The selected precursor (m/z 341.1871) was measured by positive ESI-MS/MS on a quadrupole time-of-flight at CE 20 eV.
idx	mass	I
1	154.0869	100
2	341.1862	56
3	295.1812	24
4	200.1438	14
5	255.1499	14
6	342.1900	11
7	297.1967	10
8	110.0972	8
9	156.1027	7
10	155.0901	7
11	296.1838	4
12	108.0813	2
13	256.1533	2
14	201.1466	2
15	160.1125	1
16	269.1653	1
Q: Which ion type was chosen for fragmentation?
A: [M+H]+
Q: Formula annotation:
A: C20H24N2O3
Q: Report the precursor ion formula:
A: C20H25N2O3+
Q: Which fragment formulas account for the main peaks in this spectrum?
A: 297.1967 C19H25N2O+; 295.1812 C19H23N2O+; 255.1499 C16H19N2O+; 200.1438 C14H18N+; 156.1027 C8H14NO2+; 154.0869 C8H12NO2+; 110.0972 C7H12N+
Q: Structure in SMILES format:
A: O=C(O)C1CCC(C(=O)N2CC3(CCC3)c3ccccc32)N1C1CC1
